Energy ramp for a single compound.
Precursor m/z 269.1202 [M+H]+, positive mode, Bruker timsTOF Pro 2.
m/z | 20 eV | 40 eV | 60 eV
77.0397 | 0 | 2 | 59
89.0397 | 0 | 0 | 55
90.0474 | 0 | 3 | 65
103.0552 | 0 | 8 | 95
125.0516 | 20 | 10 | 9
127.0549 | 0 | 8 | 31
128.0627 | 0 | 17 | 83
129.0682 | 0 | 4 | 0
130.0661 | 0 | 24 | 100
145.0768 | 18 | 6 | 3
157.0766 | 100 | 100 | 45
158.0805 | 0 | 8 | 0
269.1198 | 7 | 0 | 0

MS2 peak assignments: 157.0766 C10H9N2+, 145.0768 C9H9N2+, 125.0516 C6H6FN2+, 89.0397 C7H5+, 77.0397 C6H5+. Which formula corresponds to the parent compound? C15H13FN4. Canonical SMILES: Fc1ccc(NCc2ccc(-n3cccn3)cc2)nc1.
